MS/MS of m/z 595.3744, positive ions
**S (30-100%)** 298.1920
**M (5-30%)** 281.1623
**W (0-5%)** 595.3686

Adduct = [2M+H]+
Neutral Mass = 297.1841
Formula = C18H23N3O
Smiles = CC1(C)NC(=O)CCC1NC1CC(C#N)(c2ccccc2)C1
Instrument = Bruker timsTOF Pro 2
Collision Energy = 20 eV
Ccs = 243.6
